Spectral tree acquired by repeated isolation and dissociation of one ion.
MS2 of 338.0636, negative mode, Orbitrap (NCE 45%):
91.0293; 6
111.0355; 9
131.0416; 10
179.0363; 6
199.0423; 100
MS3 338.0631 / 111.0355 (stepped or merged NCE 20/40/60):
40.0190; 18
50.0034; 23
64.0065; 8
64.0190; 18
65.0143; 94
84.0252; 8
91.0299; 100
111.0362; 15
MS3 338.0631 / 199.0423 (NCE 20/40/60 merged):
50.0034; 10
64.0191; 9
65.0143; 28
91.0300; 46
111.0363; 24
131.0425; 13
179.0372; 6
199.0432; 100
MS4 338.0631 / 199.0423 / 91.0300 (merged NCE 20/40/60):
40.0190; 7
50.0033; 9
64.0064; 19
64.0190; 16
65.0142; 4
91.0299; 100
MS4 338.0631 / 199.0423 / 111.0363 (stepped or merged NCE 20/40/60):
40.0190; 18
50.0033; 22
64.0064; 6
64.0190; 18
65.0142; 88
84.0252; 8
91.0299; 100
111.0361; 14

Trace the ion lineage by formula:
C12H10F2N7OS-, minus C7H6FN5OS gives C5H4FN2-
Question: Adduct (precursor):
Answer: [M-H]-
Question: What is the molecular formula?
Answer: C12H11F2N7OS
Question: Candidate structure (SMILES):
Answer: Cn1cc(-c2nsc(NC(=O)c3ccn(CC(F)F)n3)n2)cn1
